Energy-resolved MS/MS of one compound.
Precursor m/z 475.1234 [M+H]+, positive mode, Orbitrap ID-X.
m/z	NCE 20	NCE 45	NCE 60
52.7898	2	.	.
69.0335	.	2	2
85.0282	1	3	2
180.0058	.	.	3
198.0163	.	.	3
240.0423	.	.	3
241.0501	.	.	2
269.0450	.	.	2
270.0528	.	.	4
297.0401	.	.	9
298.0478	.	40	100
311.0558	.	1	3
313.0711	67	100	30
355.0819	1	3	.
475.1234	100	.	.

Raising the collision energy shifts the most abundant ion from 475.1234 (C23H23O11+) to 298.0478 (C16H10O6+).
Q: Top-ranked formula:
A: C23H22O11
Q: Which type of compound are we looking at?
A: Phenylpropanoids and polyketides > Isoflavonoids > Isoflavonoid O-glycosides
Q: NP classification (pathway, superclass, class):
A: Shikimates and Phenylpropanoids; Isoflavonoids
Q: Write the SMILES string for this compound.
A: COc1c2c(cc3occ(-c4ccc(OC5OC(CO)C(O)C(O)C5O)cc4)c(=O)c13)OCO2
Q: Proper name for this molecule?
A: 5-Methoxy-4'-(beta-D-glucopyranosyloxy)-6,7-(methylenedioxy)isoflavone
